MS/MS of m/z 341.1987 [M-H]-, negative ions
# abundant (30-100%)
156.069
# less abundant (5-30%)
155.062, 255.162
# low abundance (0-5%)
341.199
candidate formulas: C19H26N4O2 (+1.2 ppm), C16H30ClF3N2 (+3.0 ppm), C18H30O6 (+5.1 ppm), C16H32F2O3S (+5.7 ppm), C19H31FO2S (+9.1 ppm); 33 CHNOPSFCl formulas within 10 ppm
formula: C19H26N4O2
precursor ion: C19H25N4O2-
fragments: 255.162 C15H19N4-, 156.069 C10H8N2-, 155.062 C10H7N2-
smiles: CC(C)OC(=O)N1CCC(NC(c2ccccc2)c2ncc[nH]2)CC1
instrument: Bruker timsTOF Pro 2
collision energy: 40 eV
ccs: 194.6
